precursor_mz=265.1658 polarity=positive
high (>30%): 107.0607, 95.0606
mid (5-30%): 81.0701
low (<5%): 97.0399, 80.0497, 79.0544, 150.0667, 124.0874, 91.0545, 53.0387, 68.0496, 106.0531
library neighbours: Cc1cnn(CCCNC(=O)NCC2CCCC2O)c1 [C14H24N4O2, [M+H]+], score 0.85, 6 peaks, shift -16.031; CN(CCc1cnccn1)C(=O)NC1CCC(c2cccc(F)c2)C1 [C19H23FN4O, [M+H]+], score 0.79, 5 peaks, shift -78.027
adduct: [M+H]+
formula: C13H20N4O2
smiles: O=C(NCCc1cnccn1)NC1CCC(O)CC1
instrument: Orbitrap ID-X
collision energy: NCE 60%
